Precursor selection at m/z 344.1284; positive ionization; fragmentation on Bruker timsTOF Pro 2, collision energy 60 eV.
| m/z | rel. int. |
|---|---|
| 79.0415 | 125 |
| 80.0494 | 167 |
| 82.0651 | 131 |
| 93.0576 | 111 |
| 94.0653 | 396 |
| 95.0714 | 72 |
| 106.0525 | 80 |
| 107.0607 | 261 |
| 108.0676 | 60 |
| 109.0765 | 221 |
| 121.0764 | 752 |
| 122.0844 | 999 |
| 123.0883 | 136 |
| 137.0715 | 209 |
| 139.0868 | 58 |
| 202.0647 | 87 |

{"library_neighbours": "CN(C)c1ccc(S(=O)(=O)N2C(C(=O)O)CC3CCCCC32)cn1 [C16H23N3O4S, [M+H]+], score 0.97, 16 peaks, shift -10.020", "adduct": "[M+H]+", "formula": "C14H21N3O5S", "fragments": "122.0844 C7H10N2+; 121.0764 C7H9N2+; 109.0765 C6H9N2+; 107.0607 C6H7N2+; 94.0653 C6H8N+", "rdbe": "6", "name": "1-{[6-(dimethylamino)pyridin-3-yl]sulfonyl}-2-(methoxymethyl)pyrrolidine-2-carboxylic acid", "smiles": "COCC1(C(=O)O)CCCN1S(=O)(=O)c1ccc(N(C)C)nc1"}
